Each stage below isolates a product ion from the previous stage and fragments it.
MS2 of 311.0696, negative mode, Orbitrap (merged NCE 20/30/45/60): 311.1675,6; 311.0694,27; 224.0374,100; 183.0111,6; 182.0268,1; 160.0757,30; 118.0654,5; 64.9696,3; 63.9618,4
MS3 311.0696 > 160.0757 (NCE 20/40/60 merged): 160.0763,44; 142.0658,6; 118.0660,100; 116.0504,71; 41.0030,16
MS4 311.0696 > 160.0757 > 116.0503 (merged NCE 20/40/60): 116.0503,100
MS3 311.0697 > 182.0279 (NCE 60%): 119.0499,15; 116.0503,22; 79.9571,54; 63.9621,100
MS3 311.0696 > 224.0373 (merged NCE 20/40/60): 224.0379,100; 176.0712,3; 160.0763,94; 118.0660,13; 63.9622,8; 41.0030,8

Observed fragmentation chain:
C13H15N2O5S- -(C3H5NO4S)-> C10H10NO- -(C2H4O)-> C8H6N-
C13H15N2O5S- -(C5H7NO3)-> C8H8NO2S-
C13H15N2O5S- -(C3H5NO2)-> C10H10NO3S-
Question: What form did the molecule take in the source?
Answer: [M-H]-
Question: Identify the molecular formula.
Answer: C13H16N2O5S
Question: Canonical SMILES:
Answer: CC(=O)N1CCc2ccc(S(=O)(=O)N(C)CC(=O)O)cc21
